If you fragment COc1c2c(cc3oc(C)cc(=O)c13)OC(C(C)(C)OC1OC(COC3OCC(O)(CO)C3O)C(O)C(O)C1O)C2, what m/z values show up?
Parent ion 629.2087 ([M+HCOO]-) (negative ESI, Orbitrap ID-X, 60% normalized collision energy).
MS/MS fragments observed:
strong (>30%): 59.013 71.013 89.024 99.008 271.097
medium (5-30%): 73.029 101.024 239.071
